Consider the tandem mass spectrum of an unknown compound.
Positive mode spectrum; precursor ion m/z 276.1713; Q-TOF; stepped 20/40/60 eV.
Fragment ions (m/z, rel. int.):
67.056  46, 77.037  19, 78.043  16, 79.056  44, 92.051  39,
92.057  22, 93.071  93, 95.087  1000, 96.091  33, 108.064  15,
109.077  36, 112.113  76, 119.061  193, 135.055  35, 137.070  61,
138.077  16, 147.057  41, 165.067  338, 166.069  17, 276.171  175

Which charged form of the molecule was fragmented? [M+H]+
What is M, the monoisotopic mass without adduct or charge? 275.1634
Which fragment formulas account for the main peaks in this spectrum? 165.067 C8H9N2O2+, 119.061 C7H7N2+, 112.113 C7H14N+, 95.087 C7H11+, 93.071 C7H9+
Proposed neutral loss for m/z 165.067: C7H13N
What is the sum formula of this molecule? C15H21N3O2
Which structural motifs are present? amide; pyrazole
Translate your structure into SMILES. O=C(NC(C1CC1)C1CC1)c1c[nH]nc1C1CCOC1
